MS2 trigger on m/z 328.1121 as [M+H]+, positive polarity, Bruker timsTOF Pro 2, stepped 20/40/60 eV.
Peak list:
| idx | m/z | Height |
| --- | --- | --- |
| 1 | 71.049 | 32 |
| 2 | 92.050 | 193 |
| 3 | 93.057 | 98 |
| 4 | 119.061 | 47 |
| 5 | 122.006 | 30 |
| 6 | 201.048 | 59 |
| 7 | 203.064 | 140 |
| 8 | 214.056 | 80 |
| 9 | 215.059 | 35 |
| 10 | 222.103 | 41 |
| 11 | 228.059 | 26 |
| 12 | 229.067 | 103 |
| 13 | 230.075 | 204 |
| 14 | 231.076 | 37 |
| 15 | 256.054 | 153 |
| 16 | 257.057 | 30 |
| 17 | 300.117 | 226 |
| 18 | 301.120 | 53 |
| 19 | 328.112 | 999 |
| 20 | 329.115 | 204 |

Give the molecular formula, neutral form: C17H17N3O2S. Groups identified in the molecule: amide, pyridine, thiophene, imidazole. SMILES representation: Cc1ccn2c(NC(=O)C3CCCO3)c(-c3cccs3)nc2c1.
